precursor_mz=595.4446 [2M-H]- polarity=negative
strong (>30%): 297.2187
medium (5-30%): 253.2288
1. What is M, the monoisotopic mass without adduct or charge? 298.2256
2. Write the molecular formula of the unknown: C16H30N2O3
3. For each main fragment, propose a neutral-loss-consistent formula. 297.2187 C16H29N2O3-; 253.2288 C15H29N2O-
4. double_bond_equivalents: 3
5. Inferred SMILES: CCC(C)N(CC(=O)O)CC(=O)NC1CCCC(C)C1C
6. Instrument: Bruker timsTOF Pro 2
7. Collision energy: 40 eV
8. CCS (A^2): 248.4
